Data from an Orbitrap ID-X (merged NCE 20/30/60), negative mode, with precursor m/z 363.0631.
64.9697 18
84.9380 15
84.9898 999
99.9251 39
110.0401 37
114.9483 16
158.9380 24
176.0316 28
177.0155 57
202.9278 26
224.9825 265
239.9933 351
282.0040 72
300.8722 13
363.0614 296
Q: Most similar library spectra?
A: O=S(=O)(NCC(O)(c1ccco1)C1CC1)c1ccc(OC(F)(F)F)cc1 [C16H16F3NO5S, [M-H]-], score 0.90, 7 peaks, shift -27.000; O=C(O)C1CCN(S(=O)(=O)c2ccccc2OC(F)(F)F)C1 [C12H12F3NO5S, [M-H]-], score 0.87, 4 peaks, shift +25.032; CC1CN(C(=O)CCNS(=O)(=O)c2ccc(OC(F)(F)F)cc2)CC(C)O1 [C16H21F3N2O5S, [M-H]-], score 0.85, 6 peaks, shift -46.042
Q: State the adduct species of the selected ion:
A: [M-H]-
Q: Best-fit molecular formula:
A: C14H15F3N2O4S
Q: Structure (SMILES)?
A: Cn1cccc1C(O)CNS(=O)(=O)c1ccc(OC(F)(F)F)cc1
